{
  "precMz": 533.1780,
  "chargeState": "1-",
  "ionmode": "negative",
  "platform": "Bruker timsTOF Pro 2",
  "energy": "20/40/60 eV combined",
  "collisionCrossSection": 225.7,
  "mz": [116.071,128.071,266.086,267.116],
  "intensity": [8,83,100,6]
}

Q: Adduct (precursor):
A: [2M-H]-
Q: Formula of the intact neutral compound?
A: C13H17NO3S
Q: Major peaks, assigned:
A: 266.086 C13H16NO3S-, 128.071 C6H10NO2-, 116.071 C5H10NO2-
Q: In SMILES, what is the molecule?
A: Cc1ccc(CC(=O)N2CCCC(C(=O)O)C2)s1
